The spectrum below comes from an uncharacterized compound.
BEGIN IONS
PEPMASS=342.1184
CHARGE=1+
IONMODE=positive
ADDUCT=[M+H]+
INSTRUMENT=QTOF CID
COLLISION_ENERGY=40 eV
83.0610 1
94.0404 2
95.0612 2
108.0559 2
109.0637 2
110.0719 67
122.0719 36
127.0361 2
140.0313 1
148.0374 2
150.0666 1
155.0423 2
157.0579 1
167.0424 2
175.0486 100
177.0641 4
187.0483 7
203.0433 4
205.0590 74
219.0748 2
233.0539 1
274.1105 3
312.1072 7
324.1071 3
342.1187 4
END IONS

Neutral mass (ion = [M+H]+): 342.1184 - 1.0073 = 341.1111 Da.
Of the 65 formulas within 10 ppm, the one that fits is C14H14F3N5O2 (+3.4 ppm, RDBE 9).
With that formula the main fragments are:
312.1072 C13H13F3N5O+, loss of formaldehyde (CH2O)
205.0590 C8H8F3N2O+, loss of C6H7N3O
203.0433 C8H6F3N2O+, loss of C6H9N3O
187.0483 C8H6F3N2+, loss of C6H9N3O2
177.0641 C7H8F3N2+, loss of C7H7N3O2
175.0486 C7H6F3N2+, loss of C7H9N3O2
With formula C14H14F3N5O2, the structure that explains the spectrum is O=C(Cn1nc(C(F)(F)F)c2c1CCOC2)N1CCn2nccc21.
